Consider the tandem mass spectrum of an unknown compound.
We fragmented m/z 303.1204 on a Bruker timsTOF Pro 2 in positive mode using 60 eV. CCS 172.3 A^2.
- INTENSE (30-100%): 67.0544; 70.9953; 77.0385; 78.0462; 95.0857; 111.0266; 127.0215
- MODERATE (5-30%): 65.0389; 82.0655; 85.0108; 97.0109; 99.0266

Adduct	[M+H]+
Formula	C13H22N2O2S2
Smiles	Cc1cc(S(=O)(=O)NCC2(N)CCCCC2)c(C)s1
